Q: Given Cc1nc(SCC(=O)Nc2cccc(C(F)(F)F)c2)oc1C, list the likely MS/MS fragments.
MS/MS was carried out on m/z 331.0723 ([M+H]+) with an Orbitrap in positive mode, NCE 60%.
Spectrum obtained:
42.0336 (15) C2H4N+
54.0335 (11) C3H4N+
55.0539 (77)
82.0646 (100)
100.0210 (44)
128.0159 (32) C5H6NOS+
142.0315 (46) C6H8NOS+
174.0521 (13) C8H7F3N+
